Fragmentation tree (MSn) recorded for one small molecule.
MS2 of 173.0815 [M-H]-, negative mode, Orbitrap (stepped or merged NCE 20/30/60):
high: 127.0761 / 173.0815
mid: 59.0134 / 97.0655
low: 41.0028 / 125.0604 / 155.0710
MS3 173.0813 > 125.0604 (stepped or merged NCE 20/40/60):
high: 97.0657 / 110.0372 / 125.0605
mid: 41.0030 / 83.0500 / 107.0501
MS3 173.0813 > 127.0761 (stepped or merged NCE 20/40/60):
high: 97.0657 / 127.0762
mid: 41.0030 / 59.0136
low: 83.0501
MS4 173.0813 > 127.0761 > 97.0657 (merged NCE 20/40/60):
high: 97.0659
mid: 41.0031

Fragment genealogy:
C8H13O4- -(CH4O2)-> C7H9O2-
C8H13O4- -(CH2O2)-> C7H11O2- -(CH2O)-> C6H9O-
1. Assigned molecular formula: C8H14O4
2. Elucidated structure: OC(C)(C(=O)O)C1CCOCC1
